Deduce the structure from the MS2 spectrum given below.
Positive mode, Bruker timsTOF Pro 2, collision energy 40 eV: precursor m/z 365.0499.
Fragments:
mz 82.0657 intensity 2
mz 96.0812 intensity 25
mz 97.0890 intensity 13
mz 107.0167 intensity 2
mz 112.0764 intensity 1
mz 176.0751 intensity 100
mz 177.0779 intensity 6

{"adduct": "[M+H]+", "neutral_mass": "364.0415", "formula": "C14H18Cl2N2O3S", "smiles": "CS(=O)(=O)CCN1CCCC1C(=O)Nc1cc(Cl)cc(Cl)c1"}
